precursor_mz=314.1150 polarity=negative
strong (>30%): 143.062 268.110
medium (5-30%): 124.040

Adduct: [M+HCOO]-
Neutral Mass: 269.1164
Candidate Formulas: C7H17ClFN7O (+0.3 ppm), C8H15N9S (-1.2 ppm), C15H15N3O2 (+1.4 ppm), C12H19ClF3N (+3.7 ppm), C13H20NO3P (-4.8 ppm); 10 CHNOPSFCl formulas within 5 ppm
Formula: C15H15N3O2
Fragments: 268.110 C15H14N3O2-; 143.062 C9H7N2-; 124.040 C6H6NO2-
Smiles: O=C(CNC(=O)C1CC1)Nc1cccc2ncccc12
Instrument: Orbitrap ID-X
Collision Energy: NCE 30
